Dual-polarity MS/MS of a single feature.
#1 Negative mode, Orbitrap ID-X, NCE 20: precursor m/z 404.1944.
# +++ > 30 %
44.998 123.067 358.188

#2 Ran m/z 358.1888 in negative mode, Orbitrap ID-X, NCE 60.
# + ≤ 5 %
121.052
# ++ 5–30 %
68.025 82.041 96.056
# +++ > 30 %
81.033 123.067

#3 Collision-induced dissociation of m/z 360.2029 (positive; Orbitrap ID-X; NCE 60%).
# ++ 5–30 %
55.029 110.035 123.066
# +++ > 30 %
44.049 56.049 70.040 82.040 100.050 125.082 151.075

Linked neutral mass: 359.1962 from 404.1944 as [M+HCOO]-; 359.1961 from 358.1888 as [M-H]-; 359.1956 from 360.2029 as [M+H]+
Question: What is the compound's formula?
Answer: C18H25N5O3
Question: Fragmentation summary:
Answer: from the [M-H]- precursor, 123.067 C5H7N4-, 121.052 C5H5N4-, 82.041 C3H4N3-, 81.033 C3H3N3-, 68.025 C2H2N3-
Question: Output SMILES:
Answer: COc1ccc(CC(C)CNC(=O)N2CCn3cnnc3C2)cc1OC
